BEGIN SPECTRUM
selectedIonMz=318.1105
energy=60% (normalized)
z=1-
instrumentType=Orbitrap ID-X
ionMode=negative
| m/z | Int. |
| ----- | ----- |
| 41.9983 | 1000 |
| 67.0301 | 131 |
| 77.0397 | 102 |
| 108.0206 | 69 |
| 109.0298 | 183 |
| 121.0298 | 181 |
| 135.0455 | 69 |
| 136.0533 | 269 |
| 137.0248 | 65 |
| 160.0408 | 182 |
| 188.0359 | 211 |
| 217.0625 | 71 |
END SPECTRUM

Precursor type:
[M-H]-
Molecular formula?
C15H17N3O5
Propose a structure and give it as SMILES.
COc1cc(C(=O)Nc2cnn(CC(=O)O)c2)cc(OC)c1C
